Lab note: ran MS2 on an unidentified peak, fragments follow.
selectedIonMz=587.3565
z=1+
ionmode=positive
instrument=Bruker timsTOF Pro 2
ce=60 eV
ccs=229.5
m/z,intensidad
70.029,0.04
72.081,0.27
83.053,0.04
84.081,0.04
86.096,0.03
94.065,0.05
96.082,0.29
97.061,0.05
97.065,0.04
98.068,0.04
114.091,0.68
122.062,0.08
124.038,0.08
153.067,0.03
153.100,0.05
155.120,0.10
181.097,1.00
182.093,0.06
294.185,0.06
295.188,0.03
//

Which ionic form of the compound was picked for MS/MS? [2M+H]+
Identify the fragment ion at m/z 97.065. C6H9O+
Empirical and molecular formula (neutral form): C15H23N3O3
IHD? 6
What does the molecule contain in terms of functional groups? lactam; urea
In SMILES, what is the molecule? C=CC1OCCC1NC(=O)NCC1CC(=O)N(C2CC2)C1
